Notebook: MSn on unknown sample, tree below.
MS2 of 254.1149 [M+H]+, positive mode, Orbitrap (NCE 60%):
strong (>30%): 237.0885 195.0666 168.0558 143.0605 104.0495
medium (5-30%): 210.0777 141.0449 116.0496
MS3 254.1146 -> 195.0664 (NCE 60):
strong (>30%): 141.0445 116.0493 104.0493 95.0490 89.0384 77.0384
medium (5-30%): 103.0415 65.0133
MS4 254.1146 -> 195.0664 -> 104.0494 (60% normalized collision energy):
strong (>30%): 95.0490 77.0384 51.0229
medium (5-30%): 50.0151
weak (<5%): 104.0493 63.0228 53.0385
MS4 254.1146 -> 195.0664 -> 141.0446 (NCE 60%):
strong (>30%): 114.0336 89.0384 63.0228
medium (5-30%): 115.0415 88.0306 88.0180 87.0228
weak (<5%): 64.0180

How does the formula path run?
C12H12N7+ -(CH5N3)-> C11H7N4+ -(C2H2N2)-> C9H5N2+
- So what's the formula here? C12H11N7
- Annotation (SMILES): Nc1nc(N)c2nc(-c3ccccc3)c(N)nc2n1
- So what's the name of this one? triamterene
